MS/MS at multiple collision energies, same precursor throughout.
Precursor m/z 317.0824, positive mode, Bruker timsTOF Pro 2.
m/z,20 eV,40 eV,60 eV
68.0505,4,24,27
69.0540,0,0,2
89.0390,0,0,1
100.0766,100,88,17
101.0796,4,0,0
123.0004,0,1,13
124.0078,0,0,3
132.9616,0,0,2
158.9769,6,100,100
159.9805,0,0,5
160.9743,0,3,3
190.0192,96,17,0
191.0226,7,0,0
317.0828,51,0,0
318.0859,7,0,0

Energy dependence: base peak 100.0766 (C5H10NO+) at low CE -> 158.9769 (C7H5Cl2+) at high CE.
adduct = [M+H]+
fragments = 190.0192 C8H10Cl2N+; 158.9769 C7H5Cl2+; 123.0004 C7H4Cl+; 100.0766 C5H10NO+; 68.0505 C4H6N+
formula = C14H18Cl2N2O2
smiles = COC1CNC(C(=O)N(C)Cc2cccc(Cl)c2Cl)C1
